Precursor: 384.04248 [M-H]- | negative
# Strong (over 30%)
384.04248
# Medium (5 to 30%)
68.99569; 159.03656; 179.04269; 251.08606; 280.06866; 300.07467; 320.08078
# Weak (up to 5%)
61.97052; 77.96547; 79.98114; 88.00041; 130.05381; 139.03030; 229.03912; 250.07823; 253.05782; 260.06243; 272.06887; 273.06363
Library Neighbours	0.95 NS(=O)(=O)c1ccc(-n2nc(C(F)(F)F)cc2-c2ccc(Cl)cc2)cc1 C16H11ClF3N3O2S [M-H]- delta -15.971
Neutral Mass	385.0508
Formula	C16H11F4N3O2S
Fragments	229.03912 C10H5F4N2-, 159.03656 C9H4FN2-, 77.96547 NO2S-, 68.99569 CF3-
Class	Pyrazoles
Smiles	O=S(N)(=O)c1ccc(-n2nc(C(F)(F)F)cc2-c2ccc(F)cc2)cc1
Name	Mavacoxib
Instrument	Orbitrap ID-X
Collision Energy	NCE 20/45/60 merged
